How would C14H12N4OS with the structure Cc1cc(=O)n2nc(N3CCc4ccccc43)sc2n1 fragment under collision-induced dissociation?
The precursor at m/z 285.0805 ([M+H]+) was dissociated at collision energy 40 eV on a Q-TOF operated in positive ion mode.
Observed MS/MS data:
data:
  91.055: 80  # C7H7+
  117.058: 36  # C8H7N+
  118.066: 100  # C8H8N+
  128.050: 20
  141.012: 7
  143.061: 21
  144.069: 54
  285.082: 12  # C14H13N4OS+
